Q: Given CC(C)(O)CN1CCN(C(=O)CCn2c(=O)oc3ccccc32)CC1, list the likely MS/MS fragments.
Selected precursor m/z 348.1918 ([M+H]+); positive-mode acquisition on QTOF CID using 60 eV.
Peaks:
30-100%: m/z 77.0389 [C6H5+], 136.0396 [C7H6NO2+], 148.0400 [C8H6NO2+]
5-30%: m/z 82.0655 [C5H8N+], 98.0969 [C6H12N+], 104.0496 [C7H6N+], 124.0760 [C7H10NO+], 141.1394 [C8H17N2+]
CCS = 178.6
